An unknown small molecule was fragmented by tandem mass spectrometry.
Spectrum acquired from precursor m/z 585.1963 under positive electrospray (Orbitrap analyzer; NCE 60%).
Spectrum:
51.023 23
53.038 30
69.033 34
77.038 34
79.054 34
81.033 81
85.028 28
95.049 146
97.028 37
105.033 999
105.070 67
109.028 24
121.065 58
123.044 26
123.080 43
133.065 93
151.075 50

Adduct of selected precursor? [M+H]+
Annotated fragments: 133.065 C9H9O+, 105.070 C8H9+, 105.033 C7H5O+, 95.049 C6H7O+, 81.033 C5H5O+
What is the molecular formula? C30H32O12
What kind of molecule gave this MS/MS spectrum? Lipids and lipid-like molecules > Prenol lipids
Substructures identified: ester, lactone, alcohol, glycoside, benzene ring
Can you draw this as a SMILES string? CC12CC(O)C3CC1(OC1OC(COC(=O)c4ccccc4)C(O)C(O)C1O)C3(COC(=O)c1ccccc1)C(=O)O2
Molecule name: Benzoylalbiflorin
